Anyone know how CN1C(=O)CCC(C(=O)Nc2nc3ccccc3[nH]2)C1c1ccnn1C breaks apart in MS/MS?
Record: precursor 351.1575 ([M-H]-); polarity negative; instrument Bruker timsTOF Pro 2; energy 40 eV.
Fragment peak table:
| ProductMz | intensity | label |
| --- | --- | --- |
| 132.057 | 100 | C7H6N3- |
| 158.036 | 13 | C8H4N3O- |
| 218.094 | 6 | C11H12N3O2- |
| 278.104 | 2 | C15H12N5O- |
| 294.137 | 2 | C16H16N5O- |
